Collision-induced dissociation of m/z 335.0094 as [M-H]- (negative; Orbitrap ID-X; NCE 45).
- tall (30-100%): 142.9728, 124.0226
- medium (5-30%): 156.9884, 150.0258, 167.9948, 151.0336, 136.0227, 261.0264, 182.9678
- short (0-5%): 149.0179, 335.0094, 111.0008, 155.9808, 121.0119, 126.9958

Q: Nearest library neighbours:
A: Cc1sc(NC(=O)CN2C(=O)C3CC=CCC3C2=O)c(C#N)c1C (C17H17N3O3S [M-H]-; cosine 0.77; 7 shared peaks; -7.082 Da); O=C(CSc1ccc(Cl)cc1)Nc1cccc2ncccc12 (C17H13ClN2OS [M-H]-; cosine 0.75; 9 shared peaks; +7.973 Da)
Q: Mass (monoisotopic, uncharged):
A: 336.0158
Q: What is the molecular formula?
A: C15H13ClN2OS2
Q: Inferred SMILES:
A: Cc1sc(NC(=O)CSc2ccc(Cl)cc2)c(C#N)c1C
